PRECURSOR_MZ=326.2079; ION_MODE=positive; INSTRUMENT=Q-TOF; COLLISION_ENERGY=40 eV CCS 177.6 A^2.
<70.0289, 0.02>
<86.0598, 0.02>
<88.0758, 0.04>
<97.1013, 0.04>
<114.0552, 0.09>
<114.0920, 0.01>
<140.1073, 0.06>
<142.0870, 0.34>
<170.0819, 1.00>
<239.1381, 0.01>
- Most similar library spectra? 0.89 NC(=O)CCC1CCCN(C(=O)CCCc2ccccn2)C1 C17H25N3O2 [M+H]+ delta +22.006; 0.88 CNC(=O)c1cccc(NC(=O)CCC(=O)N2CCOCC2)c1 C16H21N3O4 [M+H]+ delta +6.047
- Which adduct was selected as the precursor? [M+H]+
- Mass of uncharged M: 325.2002
- Which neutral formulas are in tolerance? C16H27N3O4 (+1.4 ppm), C15H32ClNO4 (-4.2 ppm), C16H27F4NO (-6.9 ppm); 23 CHNOPSFCl formulas within 10 ppm
- Proposed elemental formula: C16H27N3O4
- Precursor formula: C16H28N3O4+
- Determine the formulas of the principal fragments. 170.0819 C8H12NO3+; 142.0870 C7H12NO2+; 140.1073 C8H14NO+; 114.0552 C5H8NO2+; 97.1013 C7H13+
- Give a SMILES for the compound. CCC1(CC)CNC(=O)C1NC(=O)CCC(=O)N1CCOCC1
